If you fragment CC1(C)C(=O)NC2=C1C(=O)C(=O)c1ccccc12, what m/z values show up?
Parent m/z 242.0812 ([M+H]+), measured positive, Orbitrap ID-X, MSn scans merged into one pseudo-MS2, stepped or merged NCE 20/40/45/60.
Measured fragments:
186.0916 100 <C12H12NO+>; 242.0819 46 <C14H12NO3+>; 168.0810 41 <C12H10N+>; 115.0543 29 <C9H7+>; 167.0732 28 <C12H9N+>; 196.0760 22 <C13H10NO+>; 158.0602 20 <C10H8NO+>; 214.0867 18 <C13H12NO2+>; 141.0700 16 <C11H9+>; 166.0654 12 <C12H8N+>; 139.0543 11 <C11H7+>; 169.0650 10 <C12H9O+>; 103.0543 5 <C8H7+>; 143.0731 5 <C10H9N+>; 130.0289 5; 128.0622 5; 140.0496 4 <C10H6N+>; 91.0543 4 <C7H7+>; 89.0386 4 <C7H5+>; 51.0230 3 <C4H3+>
